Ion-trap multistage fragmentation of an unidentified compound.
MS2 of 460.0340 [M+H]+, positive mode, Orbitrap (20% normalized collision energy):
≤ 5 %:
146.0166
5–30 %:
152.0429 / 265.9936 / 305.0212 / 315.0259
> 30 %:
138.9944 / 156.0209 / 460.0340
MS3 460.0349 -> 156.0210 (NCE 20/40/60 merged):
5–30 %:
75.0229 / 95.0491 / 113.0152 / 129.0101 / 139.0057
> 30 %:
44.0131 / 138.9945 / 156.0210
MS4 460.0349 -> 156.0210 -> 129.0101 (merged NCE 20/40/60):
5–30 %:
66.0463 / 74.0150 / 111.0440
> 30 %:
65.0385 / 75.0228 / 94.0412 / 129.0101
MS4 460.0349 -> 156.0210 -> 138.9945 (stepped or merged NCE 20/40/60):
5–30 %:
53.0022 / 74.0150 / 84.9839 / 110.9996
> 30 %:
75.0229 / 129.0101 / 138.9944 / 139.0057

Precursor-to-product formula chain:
C18H12Cl2F4N5O+ -(C11H5ClF4N4)-> C7H7ClNO+ -(CHN)-> C6H6ClO+
C18H12Cl2F4N5O+ -(C11H5ClF4N4)-> C7H7ClNO+ -(H3N)-> C7H4ClO+
Write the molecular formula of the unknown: C18H11Cl2F4N5O. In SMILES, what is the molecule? O=C(NC(=Nc1cc(C(F)(F)F)[nH]n1)Nc1cc(F)cc(Cl)c1)c1cccc(Cl)c1. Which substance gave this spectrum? Parimifasor.
